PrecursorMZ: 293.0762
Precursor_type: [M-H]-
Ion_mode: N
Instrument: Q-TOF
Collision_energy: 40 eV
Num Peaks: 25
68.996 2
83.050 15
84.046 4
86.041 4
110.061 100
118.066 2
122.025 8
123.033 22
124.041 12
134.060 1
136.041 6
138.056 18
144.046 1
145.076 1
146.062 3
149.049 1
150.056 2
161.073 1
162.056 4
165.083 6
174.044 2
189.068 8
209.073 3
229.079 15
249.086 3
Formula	C11H13F3N2O4
Smiles	O=C1C(NC(=O)C2(C(=O)O)CC2)CCN1CC(F)(F)F
Name	1-{[2-oxo-1-(2,2,2-trifluoroethyl)pyrrolidin-3-yl]carbamoyl}cyclopropane-1-carboxylic acid
